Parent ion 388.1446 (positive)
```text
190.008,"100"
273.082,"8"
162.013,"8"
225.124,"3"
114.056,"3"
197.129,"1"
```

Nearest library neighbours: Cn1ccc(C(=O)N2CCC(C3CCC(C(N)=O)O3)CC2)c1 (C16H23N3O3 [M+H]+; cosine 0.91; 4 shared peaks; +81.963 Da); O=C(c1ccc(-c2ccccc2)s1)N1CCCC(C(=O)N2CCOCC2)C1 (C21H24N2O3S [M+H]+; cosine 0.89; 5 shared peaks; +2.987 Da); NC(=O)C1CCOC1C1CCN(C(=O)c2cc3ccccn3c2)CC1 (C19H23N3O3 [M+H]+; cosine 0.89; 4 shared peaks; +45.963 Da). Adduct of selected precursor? [M+H]+. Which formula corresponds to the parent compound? C18H21N5O3S. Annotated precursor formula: C18H22N5O3S+. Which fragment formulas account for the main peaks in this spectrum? 273.082 C13H13N4OS+; 225.124 C11H17N2O3+; 190.008 C8H4N3OS+; 162.013 C7H4N3S+. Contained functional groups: amide; piperidine; morpholine; thiazole; pyrimidine. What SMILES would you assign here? O=C(C1CCCCN1C(=O)c1cnc(-c2ncccn2)s1)N1CCOCC1. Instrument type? Bruker timsTOF Pro 2. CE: 40 eV. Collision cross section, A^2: 194.6.
